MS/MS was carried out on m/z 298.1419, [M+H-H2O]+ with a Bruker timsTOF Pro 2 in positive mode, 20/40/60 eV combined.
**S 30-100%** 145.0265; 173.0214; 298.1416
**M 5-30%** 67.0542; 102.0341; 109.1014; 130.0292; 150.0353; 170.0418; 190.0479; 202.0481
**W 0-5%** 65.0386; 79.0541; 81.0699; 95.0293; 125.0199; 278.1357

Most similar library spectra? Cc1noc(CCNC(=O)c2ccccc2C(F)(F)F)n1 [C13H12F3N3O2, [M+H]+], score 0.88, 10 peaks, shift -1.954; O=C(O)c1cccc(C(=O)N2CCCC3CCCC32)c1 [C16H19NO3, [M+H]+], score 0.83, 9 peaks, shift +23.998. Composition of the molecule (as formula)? C16H20F3NO2. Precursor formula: C16H19F3NO+. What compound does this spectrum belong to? N-[(1-hydroxycycloheptyl)methyl]-2-(trifluoromethyl)benzamide. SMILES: O=C(NCC1(O)CCCCCC1)c1ccccc1C(F)(F)F.
